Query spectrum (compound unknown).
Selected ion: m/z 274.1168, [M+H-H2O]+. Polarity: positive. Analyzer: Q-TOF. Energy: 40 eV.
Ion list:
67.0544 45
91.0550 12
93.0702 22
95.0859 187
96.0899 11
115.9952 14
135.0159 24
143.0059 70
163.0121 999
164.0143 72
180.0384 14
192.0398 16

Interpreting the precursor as [M+H-H2O]+ gives M = 274.1168 + 17.0033, i.e. 291.1201 Da.
Elemental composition C12H16F3N3O2 (+2.2 ppm, RDBE 5), picked from 21 formulas within 10 ppm.
Observed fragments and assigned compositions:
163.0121 C5H2F3N2O+, loss of C7H13N
143.0059 C5HF2N2O+, loss of C7H14FN
95.0859 C7H11+, loss of C5H4F3N3O
67.0544 C5H7+, loss of C7H8F3N3O
These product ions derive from O=C(NCC1CCCCC1O)c1nc[nH]c1C(F)(F)F, molecular formula C12H16F3N3O2.
